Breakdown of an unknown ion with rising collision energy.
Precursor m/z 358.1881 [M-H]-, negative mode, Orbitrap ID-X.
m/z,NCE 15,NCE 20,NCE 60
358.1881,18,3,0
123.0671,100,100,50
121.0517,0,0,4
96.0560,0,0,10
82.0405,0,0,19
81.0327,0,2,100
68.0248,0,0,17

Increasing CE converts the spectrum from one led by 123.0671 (C5H7N4-) to one led by 81.0327 (C3H3N3-).
Q: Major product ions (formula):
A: 123.0671 C5H7N4-, 82.0405 C3H4N3-, 81.0327 C3H3N3-, 68.0248 C2H2N3-
Q: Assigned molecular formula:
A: C18H25N5O3
Q: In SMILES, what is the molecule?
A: COc1ccc(CC(C)CNC(=O)N2CCn3cnnc3C2)cc1OC
